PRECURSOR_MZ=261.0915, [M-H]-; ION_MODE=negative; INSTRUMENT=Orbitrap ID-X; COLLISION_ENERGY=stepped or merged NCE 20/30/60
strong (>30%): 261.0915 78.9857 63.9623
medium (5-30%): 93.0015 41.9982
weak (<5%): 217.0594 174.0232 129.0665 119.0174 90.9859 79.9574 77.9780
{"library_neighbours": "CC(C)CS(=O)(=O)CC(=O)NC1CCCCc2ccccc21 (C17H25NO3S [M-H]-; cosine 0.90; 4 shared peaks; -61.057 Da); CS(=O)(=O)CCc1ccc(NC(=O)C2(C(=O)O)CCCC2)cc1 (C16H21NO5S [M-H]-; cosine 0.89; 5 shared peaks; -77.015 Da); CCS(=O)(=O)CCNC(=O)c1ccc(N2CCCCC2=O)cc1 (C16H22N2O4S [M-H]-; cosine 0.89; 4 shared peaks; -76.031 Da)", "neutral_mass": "262.0987", "formula": "C10H18N2O4S", "smiles": "O=C(NC1CCCS(=O)(=O)C1)N1CCOCC1"}
